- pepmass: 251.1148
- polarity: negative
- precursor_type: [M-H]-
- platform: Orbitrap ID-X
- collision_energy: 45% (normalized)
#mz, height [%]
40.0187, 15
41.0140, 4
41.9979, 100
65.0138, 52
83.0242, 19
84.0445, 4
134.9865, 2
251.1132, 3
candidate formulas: C9H18F2N4S (+0.2 ppm), C11H16N4O3 (-0.7 ppm), C11H24O2S2 (+1.2 ppm), C6H17ClN8O (+2.7 ppm); 5 CHNOPSFCl formulas within 5 ppm
formula: C11H16N4O3
precursor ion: C11H15N4O3-
diagnostic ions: 41.9979 = cyanate
smiles: C(CCNC(=O)C1=NNC(=O)C1)N1CCCC1=O
